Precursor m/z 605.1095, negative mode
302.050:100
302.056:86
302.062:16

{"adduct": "[2M-H]-", "formula": "C12H14FNO5S", "instrument": "Bruker timsTOF Pro 2", "collision_energy": "20 eV", "ccs": "228.7"}
